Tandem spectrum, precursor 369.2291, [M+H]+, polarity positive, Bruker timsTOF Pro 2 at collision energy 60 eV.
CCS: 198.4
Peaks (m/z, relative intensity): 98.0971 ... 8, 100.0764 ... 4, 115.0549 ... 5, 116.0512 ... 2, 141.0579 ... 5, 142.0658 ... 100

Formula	C21H28N4O2
Groups	tertiary amine, urea, benzene ring, pyridine, piperidine, morpholine
Smiles	O=C(NCc1cccc2cccnc12)N1CCC(CN2CCOCC2)CC1
